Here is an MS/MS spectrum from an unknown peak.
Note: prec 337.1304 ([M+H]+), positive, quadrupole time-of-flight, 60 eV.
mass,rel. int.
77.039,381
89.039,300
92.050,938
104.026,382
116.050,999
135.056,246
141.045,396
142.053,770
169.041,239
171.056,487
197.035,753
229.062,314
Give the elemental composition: C18H16N4O3
Propose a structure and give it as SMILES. COC(=O)c1cc(C(=O)Nc2ccc(C)cn2)n(-c2ccccc2)n1
Name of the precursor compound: methyl 5-[(5-methylpyridin-2-yl)carbamoyl]-1-phenyl-1H-pyrazole-3-carboxylate
